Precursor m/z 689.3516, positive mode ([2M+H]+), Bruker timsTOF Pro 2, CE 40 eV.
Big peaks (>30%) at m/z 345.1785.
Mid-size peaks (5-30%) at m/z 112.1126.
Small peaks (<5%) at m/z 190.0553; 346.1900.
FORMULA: C17H23F3N2O2
PRECURSOR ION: C34H47F6N4O4+
FRAGMENTS: 345.1785 C17H24F3N2O2+; 112.1126 C7H14N+
RDBE: 6
SMILES: FC(F)(F)COc1ccc(CNC(=O)C2NCCCC2(C)C)cc1
NAME: 3,3-dimethyl-N-{[4-(2,2,2-trifluoroethoxy)phenyl]methyl}piperidine-2-carboxamide
